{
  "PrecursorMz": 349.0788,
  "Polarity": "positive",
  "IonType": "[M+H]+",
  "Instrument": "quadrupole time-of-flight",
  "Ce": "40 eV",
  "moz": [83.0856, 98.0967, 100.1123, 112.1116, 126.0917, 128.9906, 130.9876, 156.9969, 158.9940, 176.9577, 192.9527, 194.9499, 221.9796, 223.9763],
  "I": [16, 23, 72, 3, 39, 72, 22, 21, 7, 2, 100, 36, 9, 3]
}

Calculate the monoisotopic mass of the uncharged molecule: 348.0711. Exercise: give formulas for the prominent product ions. 192.9527 C6H3ClFO2S+; 128.9906 C6H3ClF+; 126.0917 C7H12NO+; 100.1123 C6H14N+; 98.0967 C6H12N+. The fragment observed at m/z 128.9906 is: C6H3ClF+. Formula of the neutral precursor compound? C14H18ClFN2O3S. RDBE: 6. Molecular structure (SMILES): O=C(CNS(=O)(=O)c1ccc(F)c(Cl)c1)N1CCCCCC1.
